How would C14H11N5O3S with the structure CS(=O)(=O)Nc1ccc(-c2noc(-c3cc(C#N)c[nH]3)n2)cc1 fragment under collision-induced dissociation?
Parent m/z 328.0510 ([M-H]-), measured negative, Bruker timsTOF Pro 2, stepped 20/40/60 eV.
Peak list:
[328.0518,1.000], [249.0661,0.832], [131.0486,0.584], [116.0254,0.070]
